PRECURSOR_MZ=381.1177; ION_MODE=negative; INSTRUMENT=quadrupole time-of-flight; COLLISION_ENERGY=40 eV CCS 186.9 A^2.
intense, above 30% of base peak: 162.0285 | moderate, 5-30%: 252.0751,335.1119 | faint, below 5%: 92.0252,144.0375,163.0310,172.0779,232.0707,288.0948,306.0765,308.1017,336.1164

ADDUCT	[M+HCOO]-
FORMULA	C16H15F3N4O
NAME	N-cyclopropyl-3-({[4-(trifluoromethyl)pyrimidin-2-yl]amino}methyl)benzamide
SMILES	O=C(NC1CC1)c1cccc(CNc2nccc(C(F)(F)F)n2)c1
